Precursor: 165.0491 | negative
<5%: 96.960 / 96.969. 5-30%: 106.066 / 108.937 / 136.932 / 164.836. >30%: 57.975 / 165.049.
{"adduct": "[M-H]-", "candidate_formulas": "C8H10N2S (-0.6 ppm), C7H12ClFO (+1.8 ppm), C6H12FO2P (+2.9 ppm)", "formula": "C8H10N2S", "precursor_ion": "C8H9N2S-", "instrument": "Orbitrap ID-X", "collision_energy": "NCE 30"}
